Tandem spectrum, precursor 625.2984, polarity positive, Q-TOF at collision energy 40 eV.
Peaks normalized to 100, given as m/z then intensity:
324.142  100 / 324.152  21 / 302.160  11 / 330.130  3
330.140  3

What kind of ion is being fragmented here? [2M+Na]+. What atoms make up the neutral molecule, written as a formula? C15H19N5O2.
